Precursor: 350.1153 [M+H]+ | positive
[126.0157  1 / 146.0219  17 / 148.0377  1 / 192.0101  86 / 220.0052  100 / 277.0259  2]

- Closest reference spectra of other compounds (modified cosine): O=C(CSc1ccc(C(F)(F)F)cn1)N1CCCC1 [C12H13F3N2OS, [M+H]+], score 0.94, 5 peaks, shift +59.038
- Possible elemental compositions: C20H11N7 (+1.2 ppm), C14H18F3N3O2S (+2.4 ppm), C11H14F3N7O3 (-8.6 ppm), C13H26Cl2FNO2S (+10.0 ppm); 89 CHNOPSFCl formulas within 10 ppm
- What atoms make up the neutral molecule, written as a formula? C14H18F3N3O2S
- Label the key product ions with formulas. 220.0052 C8H5F3NOS+, 192.0101 C7H5F3NS+, 146.0219 C6H3F3N+
- The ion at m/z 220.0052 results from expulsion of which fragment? C6H14N2O
- Which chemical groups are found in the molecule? amide; thioether; pyridine; trifluoromethyl
- Compound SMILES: CC(C)(C)NC(=O)CNC(=O)CSc1ccc(C(F)(F)F)cn1
- Instrument: Bruker timsTOF Pro 2
- Which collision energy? stepped 20/40/60 eV
- CCS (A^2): 182.6
